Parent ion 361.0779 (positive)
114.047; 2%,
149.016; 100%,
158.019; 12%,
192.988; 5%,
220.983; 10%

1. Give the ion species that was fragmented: [M+H]+
2. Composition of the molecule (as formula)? C18H17ClN2O2S
3. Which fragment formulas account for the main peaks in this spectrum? 220.983 C11H6ClOS+; 192.988 C10H6ClS+; 158.019 C10H6S+
4. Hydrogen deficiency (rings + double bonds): 11
5. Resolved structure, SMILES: c1(-c2cc(C(=O)N3CCC4CC(=O)NC4C3)cs2)ccc(Cl)cc1
6. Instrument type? Bruker timsTOF Pro 2
7. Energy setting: 60 eV
8. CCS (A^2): 188.1
